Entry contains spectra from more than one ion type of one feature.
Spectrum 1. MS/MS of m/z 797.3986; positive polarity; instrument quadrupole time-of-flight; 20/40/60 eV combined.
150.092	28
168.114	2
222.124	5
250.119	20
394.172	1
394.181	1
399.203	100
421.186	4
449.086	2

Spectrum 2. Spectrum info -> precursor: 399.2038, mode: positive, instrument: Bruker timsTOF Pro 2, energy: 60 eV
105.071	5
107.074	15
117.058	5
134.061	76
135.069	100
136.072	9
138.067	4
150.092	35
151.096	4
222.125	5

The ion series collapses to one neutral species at 398.1957 from 797.3986 as [2M+H]+, 398.1965 from 399.2038 as [M+H]+.
So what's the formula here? C21H26N4O4. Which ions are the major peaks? from the [2M+H]+ precursor, 399.203 C21H27N4O4+, 250.119 C12H16N3O3+, 222.124 C11H16N3O2+, 150.092 C9H12NO+. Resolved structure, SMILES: COc1ccc(C)cc1N1CC(C(=O)Nc2cnn(CC3CCCO3)c2)CC1=O. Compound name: 1-(2-methoxy-5-methylphenyl)-5-oxo-N-{1-[(oxolan-2-yl)methyl]-1H-pyrazol-4-yl}pyrrolidine-3-carboxamide.
